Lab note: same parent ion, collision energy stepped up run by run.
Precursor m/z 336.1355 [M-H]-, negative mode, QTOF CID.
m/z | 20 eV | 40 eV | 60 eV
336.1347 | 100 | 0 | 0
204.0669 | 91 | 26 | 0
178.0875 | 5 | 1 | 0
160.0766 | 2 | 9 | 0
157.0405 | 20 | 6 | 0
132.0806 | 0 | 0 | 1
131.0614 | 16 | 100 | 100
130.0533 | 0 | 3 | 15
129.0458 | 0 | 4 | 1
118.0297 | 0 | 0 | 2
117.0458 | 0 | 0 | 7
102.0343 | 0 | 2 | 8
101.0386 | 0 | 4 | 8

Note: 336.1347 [C19H18N3O3-] is the top peak at low CE, replaced by 131.0614 [C8H7N2-] once the energy is high.
Which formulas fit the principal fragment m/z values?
204.0669 C11H10NO3-; 157.0405 C9H5N2O-; 131.0614 C8H7N2-; 130.0533 C8H6N2-
Formula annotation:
C19H19N3O3
Resolved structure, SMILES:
c1(CC(=O)Nc2ccc(CC(C)C(=O)O)cc2)n[nH]c2ccccc12
